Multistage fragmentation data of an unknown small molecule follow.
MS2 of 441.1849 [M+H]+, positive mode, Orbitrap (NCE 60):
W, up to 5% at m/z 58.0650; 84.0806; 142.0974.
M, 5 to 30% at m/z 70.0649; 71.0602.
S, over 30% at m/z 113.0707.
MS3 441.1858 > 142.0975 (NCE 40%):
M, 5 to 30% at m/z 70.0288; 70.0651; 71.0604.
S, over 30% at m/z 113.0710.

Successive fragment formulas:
C24H27ClFN4O+ -(C18H15ClFN)-> C6H12N3O+
formula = C24H26ClFN4O
class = Organoheterocyclic compounds > Pyrroles > Substituted pyrroles
smiles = O=C1NCCN1CCN1CCC(c2cn(-c3ccc(F)cc3)c3ccc(Cl)cc23)CC1
name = Sertindole
